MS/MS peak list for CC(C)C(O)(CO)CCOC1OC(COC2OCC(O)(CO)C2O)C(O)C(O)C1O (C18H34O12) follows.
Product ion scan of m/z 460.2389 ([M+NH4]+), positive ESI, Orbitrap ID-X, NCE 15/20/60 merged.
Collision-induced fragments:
Small (up to 5%): 57.0334, 97.0282, 115.0389, 245.1387, 281.1601
Medium (5 to 30%): 55.0541, 69.0333, 69.0697, 85.0282, 95.0854, 131.1066, 133.0495, 149.1173, 311.1707
Large (over 30%): 83.0853, 113.0960
